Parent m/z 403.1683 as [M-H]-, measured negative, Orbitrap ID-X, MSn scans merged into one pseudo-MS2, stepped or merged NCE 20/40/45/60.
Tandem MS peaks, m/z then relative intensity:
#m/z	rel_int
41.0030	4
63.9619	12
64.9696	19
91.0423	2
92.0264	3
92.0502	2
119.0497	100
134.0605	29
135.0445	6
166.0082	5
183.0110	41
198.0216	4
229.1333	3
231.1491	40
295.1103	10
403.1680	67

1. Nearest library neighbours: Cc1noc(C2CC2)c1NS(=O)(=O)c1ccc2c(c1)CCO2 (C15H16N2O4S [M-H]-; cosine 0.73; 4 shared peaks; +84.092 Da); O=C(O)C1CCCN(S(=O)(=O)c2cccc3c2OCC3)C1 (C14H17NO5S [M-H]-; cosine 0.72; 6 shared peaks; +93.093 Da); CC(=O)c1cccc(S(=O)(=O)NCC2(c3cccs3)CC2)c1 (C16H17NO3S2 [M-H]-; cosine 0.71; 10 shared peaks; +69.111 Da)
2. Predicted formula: C21H28N2O4S
3. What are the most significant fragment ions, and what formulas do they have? 198.0216 C8H8NO3S-; 183.0110 C8H7O3S-; 166.0082 C8H6O2S-; 134.0605 C8H8NO-; 119.0497 C8H7O-; 64.9696 HO2S-; 63.9619 O2S-; 41.0030 C2HO-
4. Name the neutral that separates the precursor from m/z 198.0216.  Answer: C13H19NO
5. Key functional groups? ketone, tertiary amine, sulfonamide, benzene ring, piperidine, furan
6. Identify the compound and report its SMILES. CC(=O)c1cccc(S(=O)(=O)NCC2CCN(Cc3cc(C)oc3C)CC2)c1
